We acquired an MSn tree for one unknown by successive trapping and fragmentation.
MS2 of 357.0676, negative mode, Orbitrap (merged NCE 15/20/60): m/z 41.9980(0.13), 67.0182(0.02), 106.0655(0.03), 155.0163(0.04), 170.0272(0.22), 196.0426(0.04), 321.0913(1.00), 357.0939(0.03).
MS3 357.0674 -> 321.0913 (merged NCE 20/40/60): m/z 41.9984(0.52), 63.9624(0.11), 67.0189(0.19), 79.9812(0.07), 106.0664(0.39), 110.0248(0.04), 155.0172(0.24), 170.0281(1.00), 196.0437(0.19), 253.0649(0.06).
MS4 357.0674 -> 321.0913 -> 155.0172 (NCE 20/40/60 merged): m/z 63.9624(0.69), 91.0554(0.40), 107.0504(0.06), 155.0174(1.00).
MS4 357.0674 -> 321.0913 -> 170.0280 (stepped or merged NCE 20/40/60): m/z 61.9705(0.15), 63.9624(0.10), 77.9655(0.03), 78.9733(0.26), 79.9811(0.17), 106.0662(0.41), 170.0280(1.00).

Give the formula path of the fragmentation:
C15H18ClN2O4S- -(ClH)-> C15H17N2O4S- -(C8H10N2O2)-> C7H7O2S-
C15H18ClN2O4S- -(ClH)-> C15H17N2O4S- -(C8H9NO2)-> C7H8NO2S-
{"adduct": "[M+Cl]-", "formula": "C15H18N2O4S", "smiles": "Cc1ccc(S(=O)(=O)NCCCNC(=O)c2ccco2)cc1"}
